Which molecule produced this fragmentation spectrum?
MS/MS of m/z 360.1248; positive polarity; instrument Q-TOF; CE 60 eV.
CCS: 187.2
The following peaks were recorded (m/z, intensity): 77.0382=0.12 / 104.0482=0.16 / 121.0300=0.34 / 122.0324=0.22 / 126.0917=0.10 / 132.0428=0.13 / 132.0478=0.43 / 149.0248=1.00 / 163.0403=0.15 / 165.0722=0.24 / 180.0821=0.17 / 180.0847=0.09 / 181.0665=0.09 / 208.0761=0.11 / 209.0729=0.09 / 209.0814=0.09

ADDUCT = [M+H]+
FORMULA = C19H21NO4S
SMILES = CC(C)(C)S(=O)Cc1cccc(NC(=O)c2ccc(C(=O)O)cc2)c1
NAME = 4-({3-[(2-methylpropane-2-sulfinyl)methyl]phenyl}carbamoyl)benzoic acid
